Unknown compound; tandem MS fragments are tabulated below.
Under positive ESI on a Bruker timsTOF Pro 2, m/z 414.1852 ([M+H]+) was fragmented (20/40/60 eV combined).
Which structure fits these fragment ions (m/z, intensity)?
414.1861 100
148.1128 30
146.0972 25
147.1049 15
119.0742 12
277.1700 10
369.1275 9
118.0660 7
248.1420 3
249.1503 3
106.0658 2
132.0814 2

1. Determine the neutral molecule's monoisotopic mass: 413.1773
2. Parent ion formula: C22H28N3O3S+
3. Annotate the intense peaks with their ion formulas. 148.1128 C10H14N+; 147.1049 C10H13N+; 146.0972 C10H12N+
4. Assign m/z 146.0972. C10H12N+
5. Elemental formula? C22H27N3O3S
6. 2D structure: CN(C)S(=O)(=O)c1cccc2c1CCN(C(=O)C1(c3cccnc3)CCCC1)C2
